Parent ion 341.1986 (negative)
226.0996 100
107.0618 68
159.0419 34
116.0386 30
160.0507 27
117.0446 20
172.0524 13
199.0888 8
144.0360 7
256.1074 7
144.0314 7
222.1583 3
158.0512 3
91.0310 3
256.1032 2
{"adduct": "[M-H]-", "candidate_formulas": "C19H26N4O2 (+0.9 ppm), C15H31FO7 (+1.4 ppm), C9H27FN10OS (-4.5 ppm), C13H28F2N4O4 (-5.8 ppm); 33 CHNOPSFCl formulas within 10 ppm", "formula": "C19H26N4O2", "smiles": "O=c1[nH]c(NCC2(N3CCCCC3)CCOCC2)nc2ccccc12", "instrument": "Bruker timsTOF Pro 2", "collision_energy": "60 eV", "ccs": "187.0"}
